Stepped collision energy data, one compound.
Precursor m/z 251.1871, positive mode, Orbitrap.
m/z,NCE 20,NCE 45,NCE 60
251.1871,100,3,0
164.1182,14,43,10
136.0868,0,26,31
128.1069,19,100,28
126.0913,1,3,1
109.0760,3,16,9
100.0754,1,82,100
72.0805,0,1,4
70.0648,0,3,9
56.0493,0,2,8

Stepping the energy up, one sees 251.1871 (C13H23N4O+) lose its lead to 100.0754 (C5H10NO+).
{"adduct": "[M+H]+", "formula": "C13H22N4O", "smiles": "C1CN(CCCNc2cc(C)nc(C)n2)CCO1"}
